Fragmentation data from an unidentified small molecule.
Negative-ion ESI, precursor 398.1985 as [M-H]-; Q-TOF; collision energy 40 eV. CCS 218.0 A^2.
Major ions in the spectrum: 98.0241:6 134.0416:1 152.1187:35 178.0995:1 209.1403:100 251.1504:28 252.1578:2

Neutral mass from [M-H]-: 398.1985 + 1.0073 = 399.2058 Da.
Accurate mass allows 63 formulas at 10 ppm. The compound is C21H26FN5O2 (-3.2 ppm, 11 rings plus double bonds).
Fragment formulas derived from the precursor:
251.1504 C12H19N4O2-, loss of C9H6FN
209.1403 C10H17N4O-, loss of C11H8FNO
152.1187 C8H14N3-, loss of C13H11FN2O2
98.0241 C4H4NO2-, loss of C17H21FN4
These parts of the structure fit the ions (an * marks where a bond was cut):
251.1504 *C(NC(C)=O)C(=O)Nc1cc(CC(C)(C)C)[nH]n1
209.1403 *NC(*)C(=O)Nc1cc(CC(C)(C)C)[nH]n1
152.1187 *Nc1cc(CC(C)(C)C)[nH]n1
98.0241 *C(=O)C(*)NC(C)=O
Solution: N-[3-(2,2-dimethylpropyl)-1H-pyrazol-5-yl]-2-acetamido-3-(6-fluoro-1H-indol-3-yl)propanamide (C21H26FN5O2), SMILES CC(=O)NC(Cc1c[nH]c2cc(F)ccc12)C(=O)Nc1cc(CC(C)(C)C)[nH]n1.
